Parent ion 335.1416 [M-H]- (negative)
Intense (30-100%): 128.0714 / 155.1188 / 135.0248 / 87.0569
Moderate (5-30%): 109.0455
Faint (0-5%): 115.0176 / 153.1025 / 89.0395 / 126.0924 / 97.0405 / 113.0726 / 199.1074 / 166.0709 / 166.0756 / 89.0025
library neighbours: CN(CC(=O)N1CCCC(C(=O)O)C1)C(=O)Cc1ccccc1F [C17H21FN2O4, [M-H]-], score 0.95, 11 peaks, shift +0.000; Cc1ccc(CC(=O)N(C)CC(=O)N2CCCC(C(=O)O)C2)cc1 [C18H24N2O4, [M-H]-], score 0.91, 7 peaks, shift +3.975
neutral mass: 336.1485
candidate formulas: C17H21FN2O4 (+1.0 ppm), C8H20F4N8S (+6.2 ppm), C17H22ClFN4 (-8.4 ppm); 51 CHNOPSFCl formulas within 10 ppm
formula: C17H21FN2O4
smiles: CN(CC(=O)N1CCCC(C(=O)O)C1)C(=O)Cc1cccc(F)c1
instrument: Bruker timsTOF Pro 2
collision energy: 60 eV
ccs: 177.5
